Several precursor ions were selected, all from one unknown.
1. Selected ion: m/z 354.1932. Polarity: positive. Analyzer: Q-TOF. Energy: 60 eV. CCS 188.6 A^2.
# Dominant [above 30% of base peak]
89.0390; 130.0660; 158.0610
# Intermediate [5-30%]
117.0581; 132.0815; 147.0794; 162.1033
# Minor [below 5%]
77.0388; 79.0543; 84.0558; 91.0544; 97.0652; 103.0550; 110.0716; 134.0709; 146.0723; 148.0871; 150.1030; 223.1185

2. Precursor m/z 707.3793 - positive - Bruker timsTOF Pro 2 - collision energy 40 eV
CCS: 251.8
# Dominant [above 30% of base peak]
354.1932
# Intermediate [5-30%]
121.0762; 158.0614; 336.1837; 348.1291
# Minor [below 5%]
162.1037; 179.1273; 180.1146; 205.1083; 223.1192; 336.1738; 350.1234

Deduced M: 353.1859 from 354.1932 as [M+H]+, 353.1860 from 707.3793 as [2M+H]+.
formula: C19H23N5O2
fragments: from the [M+H]+ precursor, 162.1033 C9H12N3+, 158.0610 C10H8NO+, 132.0815 C9H10N+, 130.0660 C9H8N+, 117.0581 C8H7N+
smiles: Cn1cnnc1C1CC(O)C(CNC(=O)c2cc3ccccc3n2C)C1
